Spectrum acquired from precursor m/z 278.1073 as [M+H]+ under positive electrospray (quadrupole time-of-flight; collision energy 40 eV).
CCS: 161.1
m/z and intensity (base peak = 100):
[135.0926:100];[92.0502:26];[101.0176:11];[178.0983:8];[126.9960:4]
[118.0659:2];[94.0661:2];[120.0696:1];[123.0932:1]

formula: C12H15N5OS
smiles: c1(NC(=O)NCc2cccnc2N(C)C)nccs1
